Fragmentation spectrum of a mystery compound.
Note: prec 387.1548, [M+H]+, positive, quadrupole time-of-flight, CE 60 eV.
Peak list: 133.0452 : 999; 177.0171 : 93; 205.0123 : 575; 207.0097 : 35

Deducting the [M+H]+ adduct from the precursor gives 387.1548 - 1.0073 = 386.1475 Da.
Mass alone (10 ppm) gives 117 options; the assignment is C21H23FN2O2S, error +2.8 ppm, RDBE 11.
Explaining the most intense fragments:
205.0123 C11H6FOS+, loss of C10H18N2O
177.0171 C10H6FS+, loss of C11H18N2O2
Give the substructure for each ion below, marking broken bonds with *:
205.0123 *C(=O)c1ccc(-c2ccc(F)cc2)s1
177.0171 *c1ccc(-c2ccc(F)cc2)s1
Thus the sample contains 1'-[5-(4-fluorophenyl)thiophene-2-carbonyl]-[1,4'-bipiperidin]-2-one (C21H23FN2O2S), drawn as O=C(c1ccc(-c2ccc(F)cc2)s1)N1CCC(N2CCCCC2=O)CC1.
